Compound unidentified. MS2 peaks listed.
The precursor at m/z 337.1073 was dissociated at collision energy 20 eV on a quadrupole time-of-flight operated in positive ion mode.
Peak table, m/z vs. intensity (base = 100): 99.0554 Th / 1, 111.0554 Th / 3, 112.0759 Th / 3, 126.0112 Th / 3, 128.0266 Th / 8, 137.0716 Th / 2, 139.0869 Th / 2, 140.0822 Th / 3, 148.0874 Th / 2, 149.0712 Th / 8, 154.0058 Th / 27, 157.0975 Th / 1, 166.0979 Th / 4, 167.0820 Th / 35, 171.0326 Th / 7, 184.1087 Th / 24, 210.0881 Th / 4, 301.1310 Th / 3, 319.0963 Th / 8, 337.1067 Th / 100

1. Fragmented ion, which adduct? [M+H]+
2. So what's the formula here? C15H17ClN4O3
3. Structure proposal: Cn1cc(OC2COCC2NC(=O)Cc2ccncc2Cl)cn1
